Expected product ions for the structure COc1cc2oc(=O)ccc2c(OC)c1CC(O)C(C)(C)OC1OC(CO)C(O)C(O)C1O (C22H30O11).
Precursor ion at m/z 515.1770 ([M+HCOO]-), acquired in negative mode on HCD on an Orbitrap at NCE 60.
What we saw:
44.9978,107
59.0134,310
71.0134,149
227.0343,112
242.0213,999
242.0570,144
257.0449,131
257.0810,116
